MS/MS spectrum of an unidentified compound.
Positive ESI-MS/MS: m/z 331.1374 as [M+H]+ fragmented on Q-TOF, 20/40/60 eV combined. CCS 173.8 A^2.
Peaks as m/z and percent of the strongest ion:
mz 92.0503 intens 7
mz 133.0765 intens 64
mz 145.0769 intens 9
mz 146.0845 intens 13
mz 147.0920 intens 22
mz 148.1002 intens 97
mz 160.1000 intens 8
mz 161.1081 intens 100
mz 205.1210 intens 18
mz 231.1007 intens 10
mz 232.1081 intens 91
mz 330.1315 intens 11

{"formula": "C14H17F3N4O2", "smiles": "CN1CCN(CC(=O)NC(=O)NCC(F)(F)F)c2ccccc21"}
